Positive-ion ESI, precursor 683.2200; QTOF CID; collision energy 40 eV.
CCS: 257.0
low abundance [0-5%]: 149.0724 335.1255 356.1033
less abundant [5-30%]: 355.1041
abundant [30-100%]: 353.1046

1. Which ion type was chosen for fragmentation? [2M+Na]+
2. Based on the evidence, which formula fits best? C16H18N4O2S
3. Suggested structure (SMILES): Cc1cccc(-n2ccnc2S(=O)(=O)CCCc2cn[nH]c2)c1
